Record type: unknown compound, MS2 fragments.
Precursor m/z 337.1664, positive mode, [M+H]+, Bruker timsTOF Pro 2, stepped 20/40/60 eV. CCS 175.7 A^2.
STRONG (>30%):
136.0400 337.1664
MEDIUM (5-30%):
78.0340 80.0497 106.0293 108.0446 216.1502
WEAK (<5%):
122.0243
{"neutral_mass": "336.1586", "fragments": "136.0400 C7H6NO2+; 108.0446 C6H6NO+; 106.0293 C6H4NO+; 80.0497 C5H6N+; 78.0340 C5H4N+", "formula": "C19H20N4O2", "groups": "amide, methoxy, benzene ring, pyridine, piperidine, imidazole", "smiles": "C1CC(c2nc3ccccc3[nH]2)CCN1C(=O)c1cccnc1OC"}
